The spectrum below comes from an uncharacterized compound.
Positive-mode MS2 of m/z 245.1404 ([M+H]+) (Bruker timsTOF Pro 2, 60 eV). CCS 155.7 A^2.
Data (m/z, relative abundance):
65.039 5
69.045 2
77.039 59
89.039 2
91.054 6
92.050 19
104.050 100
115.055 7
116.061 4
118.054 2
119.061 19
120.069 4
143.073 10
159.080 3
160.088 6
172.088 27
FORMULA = C13H16N4O
SMILES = c1ccccc1-c1n[nH]c(CCNC(=O)CC)n1
NAME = N-[2-(3-phenyl-1H-1,2,4-triazol-5-yl)ethyl]propanamide
